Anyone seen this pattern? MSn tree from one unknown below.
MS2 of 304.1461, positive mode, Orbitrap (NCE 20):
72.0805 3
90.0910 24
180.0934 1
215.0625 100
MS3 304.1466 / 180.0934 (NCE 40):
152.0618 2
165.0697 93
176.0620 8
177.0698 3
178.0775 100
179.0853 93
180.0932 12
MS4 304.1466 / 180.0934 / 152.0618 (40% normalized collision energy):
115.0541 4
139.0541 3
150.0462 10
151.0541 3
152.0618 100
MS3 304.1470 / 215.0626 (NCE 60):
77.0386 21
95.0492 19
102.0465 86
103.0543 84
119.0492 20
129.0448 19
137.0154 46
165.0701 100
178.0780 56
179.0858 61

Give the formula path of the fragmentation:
C18H23ClNO+, minus C4H11ClNO gives C14H12+, minus C2H4 gives C12H8+
C18H23ClNO+, minus C4H11NO gives C14H12Cl+
Note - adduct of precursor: [M+H]+. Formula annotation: C18H22ClNO. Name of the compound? Chlorphenoxamine. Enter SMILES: CN(C)CCOC(C)(c1ccccc1)c1ccc(Cl)cc1.
